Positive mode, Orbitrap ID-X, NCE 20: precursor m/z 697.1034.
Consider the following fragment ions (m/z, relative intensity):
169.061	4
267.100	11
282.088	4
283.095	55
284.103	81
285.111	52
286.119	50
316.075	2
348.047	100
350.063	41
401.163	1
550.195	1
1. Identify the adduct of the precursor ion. [M+H]+
2. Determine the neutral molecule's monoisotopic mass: 696.0953
3. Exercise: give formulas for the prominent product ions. 350.063 C15H16N3O3S2+; 348.047 C15H14N3O3S2+; 169.061 C7H9N2O3+
4. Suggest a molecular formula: C30H28N6O6S4
5. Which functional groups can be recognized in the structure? lactam, alcohol, aniline nitrogen, benzene ring, piperazine, pyrrolidine
6. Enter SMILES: CN1C(=O)C23CC4(C56CC78SSC(CO)(C(=O)N7C5Nc5ccccc56)N(C)C8=O)c5ccccc5NC4N2C(=O)C1(CO)SS3
7. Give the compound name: Chaetocin
8. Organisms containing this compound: Chaetomium virescens, Chaetomium minutum
